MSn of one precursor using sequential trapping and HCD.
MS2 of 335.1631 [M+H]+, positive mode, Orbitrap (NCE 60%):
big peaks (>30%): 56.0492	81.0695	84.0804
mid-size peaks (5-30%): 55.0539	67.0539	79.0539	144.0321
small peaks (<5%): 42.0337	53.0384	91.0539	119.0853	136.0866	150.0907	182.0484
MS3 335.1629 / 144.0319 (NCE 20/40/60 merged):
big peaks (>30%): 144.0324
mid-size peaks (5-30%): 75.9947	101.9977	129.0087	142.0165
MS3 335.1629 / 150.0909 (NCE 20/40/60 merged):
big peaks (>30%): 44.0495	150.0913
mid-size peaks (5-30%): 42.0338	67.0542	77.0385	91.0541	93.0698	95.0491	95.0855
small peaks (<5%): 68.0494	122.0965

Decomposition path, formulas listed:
C17H24ClN4O+, minus C12H17NO gives C5H7ClN3+
C17H24ClN4O+, minus C8H12ClN3 gives C9H12NO+
{"formula": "C17H23ClN4O", "smiles": "CN(c1ncc(Cl)cn1)C1CCN(C(=O)C2CC=CCC2)CC1", "name": "5-chloro-N-[1-(cyclohex-3-ene-1-carbonyl)piperidin-4-yl]-N-methylpyrimidin-2-amine"}
